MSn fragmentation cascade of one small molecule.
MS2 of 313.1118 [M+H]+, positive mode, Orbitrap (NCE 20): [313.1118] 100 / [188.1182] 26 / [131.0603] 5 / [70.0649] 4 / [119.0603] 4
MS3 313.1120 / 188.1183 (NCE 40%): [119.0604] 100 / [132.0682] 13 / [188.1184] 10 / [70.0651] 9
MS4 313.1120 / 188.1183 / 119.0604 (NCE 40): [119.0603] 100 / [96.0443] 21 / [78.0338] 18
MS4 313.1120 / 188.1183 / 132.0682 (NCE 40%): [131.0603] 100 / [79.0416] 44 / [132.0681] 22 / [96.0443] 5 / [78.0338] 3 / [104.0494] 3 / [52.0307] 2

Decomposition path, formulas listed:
C16H17N4OS+, minus C5H3NOS gives C11H14N3+, minus C4H7N gives C7H7N2+
C16H17N4OS+, minus C5H3NOS gives C11H14N3+, minus C3H6N gives C8H8N2+
{"formula": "C16H16N4OS", "smiles": "O=C(Nc1cccs1)N(Cc1cnc2ccccn12)C1CC1"}
